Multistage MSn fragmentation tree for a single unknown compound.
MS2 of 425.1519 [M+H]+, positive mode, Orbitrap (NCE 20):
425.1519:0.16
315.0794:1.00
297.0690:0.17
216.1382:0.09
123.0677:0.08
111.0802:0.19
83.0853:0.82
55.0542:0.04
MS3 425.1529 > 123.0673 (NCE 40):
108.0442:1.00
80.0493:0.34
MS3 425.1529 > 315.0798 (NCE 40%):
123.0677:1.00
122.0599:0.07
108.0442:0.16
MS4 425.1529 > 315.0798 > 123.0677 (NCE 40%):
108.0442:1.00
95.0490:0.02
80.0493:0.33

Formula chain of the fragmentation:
C23H25N2O4S+ -(C16H16NO3S)-> C7H9NO+
C23H25N2O4S+ -(C7H10O)-> C16H15N2O3S+ -(C9H6NO2S)-> C7H9NO+
Q: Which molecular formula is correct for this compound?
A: C23H24N2O4S
Q: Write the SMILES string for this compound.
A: COc1ccc(N(C(=O)C2CCCCC2)S(=O)(=O)c2cccc3cccnc23)cc1
